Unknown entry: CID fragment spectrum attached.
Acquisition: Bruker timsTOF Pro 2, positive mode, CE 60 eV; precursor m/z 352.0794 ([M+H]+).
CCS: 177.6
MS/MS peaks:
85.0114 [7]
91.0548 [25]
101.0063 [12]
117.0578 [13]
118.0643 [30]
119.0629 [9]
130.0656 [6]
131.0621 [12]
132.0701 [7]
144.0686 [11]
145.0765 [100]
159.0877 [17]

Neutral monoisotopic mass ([M+H]+): 352.0794 - 1.0073 = 351.0721 Da
The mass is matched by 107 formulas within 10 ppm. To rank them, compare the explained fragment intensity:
C12H18FN3O4S2 -0.4 ppm, 100%
C10H12F3N7O2S -1.2 ppm, 100%
C15H17N3O3S2 +2.8 ppm, 100%
Fragment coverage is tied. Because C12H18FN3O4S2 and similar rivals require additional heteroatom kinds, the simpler C15H17N3O3S2 is chosen (+2.8 ppm; RDBE 9).
Fragment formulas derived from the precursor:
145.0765 C9H9N2+, loss of C6H9NO3S2
144.0686 C9H8N2+, loss of C6H10NO3S2
130.0656 C9H8N+, loss of C6H10N2O3S2
101.0063 C4H5OS+, loss of C11H13N3O2S
85.0114 C4H5S+, loss of C11H13N3O3S
Candidate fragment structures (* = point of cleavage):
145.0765 *Cc1nn(C)c2ccccc12
144.0686 *Cc1nn(C)c2ccccc12
101.0063 *Oc1ccsc1*
85.0114 *c1ccsc1*
ID: c1ccc2c(c1)c(CCNS(=O)(=O)c1sccc1OC)nn2C  FORMULA: C15H17N3O3S2
